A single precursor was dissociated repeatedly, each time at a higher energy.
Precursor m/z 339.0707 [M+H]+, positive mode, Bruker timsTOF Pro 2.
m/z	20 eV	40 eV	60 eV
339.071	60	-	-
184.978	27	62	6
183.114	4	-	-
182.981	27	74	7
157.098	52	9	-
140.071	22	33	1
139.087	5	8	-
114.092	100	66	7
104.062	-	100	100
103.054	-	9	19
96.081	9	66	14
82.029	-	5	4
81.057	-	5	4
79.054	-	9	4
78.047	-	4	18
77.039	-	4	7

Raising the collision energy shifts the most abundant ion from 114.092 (C6H12NO+) to 104.062 (C8H8+).
Fragments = 182.981 C8H8Br+; 157.098 C7H13N2O2+; 140.071 C7H10NO2+; 114.092 C6H12NO+; 104.062 C8H8+; 103.054 C8H7+; 96.081 C6H10N+; 78.047 C6H6+
Formula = C15H19BrN2O2
Smiles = CC(NC(=O)N1CC2CCC(C1)O2)c1ccc(Br)cc1
